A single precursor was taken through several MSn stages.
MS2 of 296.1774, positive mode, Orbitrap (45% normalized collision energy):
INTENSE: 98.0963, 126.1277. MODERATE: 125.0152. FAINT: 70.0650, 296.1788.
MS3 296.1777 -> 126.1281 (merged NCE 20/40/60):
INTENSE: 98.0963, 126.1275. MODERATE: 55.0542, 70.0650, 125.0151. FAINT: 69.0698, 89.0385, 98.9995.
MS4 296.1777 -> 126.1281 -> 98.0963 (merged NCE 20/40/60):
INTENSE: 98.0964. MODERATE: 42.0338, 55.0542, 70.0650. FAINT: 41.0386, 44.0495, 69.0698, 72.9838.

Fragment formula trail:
C17H27ClNO+ -(C9H11ClO)-> C8H16N+ -(C2H4)-> C6H12N+
Fragmented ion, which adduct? [M+H]+
Neutral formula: C17H26ClNO
Record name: Pitolisant
Write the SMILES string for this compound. Clc1ccc(CCCOCCCN2CCCCC2)cc1
